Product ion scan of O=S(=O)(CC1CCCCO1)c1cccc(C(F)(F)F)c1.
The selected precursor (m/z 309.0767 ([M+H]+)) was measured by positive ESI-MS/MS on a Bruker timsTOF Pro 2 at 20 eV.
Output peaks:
over 30% at m/z 81.0699.
5 to 30% at m/z 79.0544, 99.0806, 211.0045, 279.0664, 309.0770.
up to 5% at m/z 291.0667.
